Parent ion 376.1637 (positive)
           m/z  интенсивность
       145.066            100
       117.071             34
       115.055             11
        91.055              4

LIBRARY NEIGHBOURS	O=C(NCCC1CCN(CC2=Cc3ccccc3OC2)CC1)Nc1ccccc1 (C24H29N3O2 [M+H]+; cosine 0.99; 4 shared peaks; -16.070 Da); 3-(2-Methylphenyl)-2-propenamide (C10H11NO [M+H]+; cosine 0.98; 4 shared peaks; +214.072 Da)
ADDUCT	[M+H]+
CANDIDATE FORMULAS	C20H20F3N3O (+1.5 ppm), C13H27ClFN3O6 (-2.2 ppm), C19H25ClF3NO (-3.3 ppm), C16H27FN3O2PS (+5.0 ppm), C18H28ClFNO2P (+9.1 ppm); 83 CHNOPSFCl formulas within 10 ppm
FORMULA	C20H20F3N3O
FRAGMENTS	145.066 C10H9O+; 115.055 C9H7+
GROUPS	amide; benzene ring; pyridine; piperazine; trifluoromethyl
SMILES	N1(C(=O)c2cccc3c2CCC3)CCN(c2ccc(C(F)(F)F)cn2)CC1
NAME	1-(2,3-dihydro-1H-indene-4-carbonyl)-4-[5-(trifluoromethyl)pyridin-2-yl]piperazine
INSTRUMENT	Bruker timsTOF Pro 2
COLLISION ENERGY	40 eV
CCS	183.3
